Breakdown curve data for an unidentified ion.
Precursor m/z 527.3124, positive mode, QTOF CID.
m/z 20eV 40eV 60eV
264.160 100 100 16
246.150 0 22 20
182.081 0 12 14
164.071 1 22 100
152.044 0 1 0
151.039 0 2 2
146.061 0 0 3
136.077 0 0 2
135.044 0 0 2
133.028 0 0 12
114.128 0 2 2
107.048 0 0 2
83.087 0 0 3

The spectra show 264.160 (C15H22NO3+) as the strongest signal at low energy, with 164.071 (C9H10NO2+) taking its place at high energy.
adduct: [2M+H]+
fragments: 264.160 C15H22NO3+; 246.150 C15H20NO2+; 182.081 C9H12NO3+; 164.071 C9H10NO2+; 133.028 C8H5O2+
formula: C15H21NO3
smiles: CN(C(=O)c1ccc(O)c(CO)c1)C1CCCCC1
